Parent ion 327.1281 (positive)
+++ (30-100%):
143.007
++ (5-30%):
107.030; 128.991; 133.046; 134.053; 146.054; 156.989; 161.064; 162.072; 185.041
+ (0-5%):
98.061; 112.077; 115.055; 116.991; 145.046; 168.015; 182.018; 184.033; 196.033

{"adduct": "[M+H]+", "neutral_mass": "326.1197", "candidate_formulas": "C16H20ClFN2O2 (+3.3 ppm), C9H14F4N8O (-5.7 ppm), C19H19ClN2O (+6.8 ppm), C13H21ClF6 (-8.5 ppm), C8H17F2N8O2P (+8.6 ppm); 54 CHNOPSFCl formulas within 10 ppm", "formula": "C16H20ClFN2O2", "fragments": "143.007 C7H5ClF+; 134.053 C9H7F+; 133.046 C9H6F+", "smiles": "CCN1CCC(NC2CCOC2c2ccc(Cl)c(F)c2)C1=O", "instrument": "Bruker timsTOF Pro 2", "collision_energy": "60 eV", "ccs": "178.4"}
